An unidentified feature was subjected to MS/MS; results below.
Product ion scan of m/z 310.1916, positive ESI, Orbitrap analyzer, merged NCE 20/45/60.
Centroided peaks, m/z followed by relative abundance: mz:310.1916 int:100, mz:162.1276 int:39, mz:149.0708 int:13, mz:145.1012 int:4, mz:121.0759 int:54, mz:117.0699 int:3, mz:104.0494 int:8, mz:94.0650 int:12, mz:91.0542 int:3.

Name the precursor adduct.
[M+H]+
What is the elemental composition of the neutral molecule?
C19H23N3O
Candidate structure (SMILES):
O=C(C1CCc2nc[nH]c2C1)N1CCC(Cc2ccccc2)C1
